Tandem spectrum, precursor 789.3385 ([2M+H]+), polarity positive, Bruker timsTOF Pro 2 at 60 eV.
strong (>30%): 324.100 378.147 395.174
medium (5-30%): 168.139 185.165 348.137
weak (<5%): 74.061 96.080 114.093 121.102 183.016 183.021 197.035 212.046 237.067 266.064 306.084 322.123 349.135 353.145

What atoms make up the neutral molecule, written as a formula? C20H27ClN2O4
Tentative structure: NC1CCOC(C2CCN(C(=O)Cc3cc(Cl)c4c(c3)OCCO4)CC2)C1
